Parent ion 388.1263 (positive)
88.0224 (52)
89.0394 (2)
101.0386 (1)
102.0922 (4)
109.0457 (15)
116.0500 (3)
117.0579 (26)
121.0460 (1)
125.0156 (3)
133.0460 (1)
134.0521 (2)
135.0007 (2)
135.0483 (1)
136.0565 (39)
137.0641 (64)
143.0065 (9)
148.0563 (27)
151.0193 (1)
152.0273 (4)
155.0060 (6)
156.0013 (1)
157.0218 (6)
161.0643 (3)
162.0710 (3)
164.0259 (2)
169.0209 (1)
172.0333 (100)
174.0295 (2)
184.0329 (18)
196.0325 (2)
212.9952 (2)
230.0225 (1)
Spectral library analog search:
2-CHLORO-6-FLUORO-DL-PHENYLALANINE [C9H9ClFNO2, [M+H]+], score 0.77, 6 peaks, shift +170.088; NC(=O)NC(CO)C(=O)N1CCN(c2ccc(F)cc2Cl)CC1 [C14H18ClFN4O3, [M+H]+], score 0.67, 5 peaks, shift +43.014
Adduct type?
[M+H]+
Possible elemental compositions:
C11H23Cl2N7O4 (+0.4 ppm), C17H23ClFN3O2S (+1.7 ppm), C18H24ClFNO3P (+6.2 ppm), C14H23F2NO7S (+7.0 ppm); 128 CHNOPSFCl formulas within 10 ppm
Write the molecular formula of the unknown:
C17H23ClFN3O2S
Exercise: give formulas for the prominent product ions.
184.0329 C9H8ClFN+, 157.0218 C8H7ClF+, 155.0060 C8H5ClF+, 148.0563 C9H7FN+, 143.0065 C7H5ClF+, 136.0565 C8H7FN+, 109.0457 C7H6F+, 88.0224 C3H6NS+
Structure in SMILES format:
CC1CN(C(CNC(=O)C2CSCN2)c2c(F)cccc2Cl)CCO1
Which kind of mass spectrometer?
Bruker timsTOF Pro 2
Which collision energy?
60 eV
CCS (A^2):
184.6
